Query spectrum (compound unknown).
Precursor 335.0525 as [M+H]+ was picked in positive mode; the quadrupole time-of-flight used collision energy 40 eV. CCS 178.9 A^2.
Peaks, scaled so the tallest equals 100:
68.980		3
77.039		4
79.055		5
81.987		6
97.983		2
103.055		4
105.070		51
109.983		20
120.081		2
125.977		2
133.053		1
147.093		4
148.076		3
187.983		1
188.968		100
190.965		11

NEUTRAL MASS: 334.0446
PRECURSOR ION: C15H15N2O3S2+
FRAGMENTS: 105.070 C8H9+, 81.987 C4H2S+, 79.055 C6H7+
DIAGNOSTIC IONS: 77.039 = phenyl
FORMULA: C15H14N2O3S2
RDBE: 10
GROUPS: benzene ring, thiophene
SMILES: Cc1cccc(Cc2noc(-c3csc(S(C)(=O)=O)c3)n2)c1
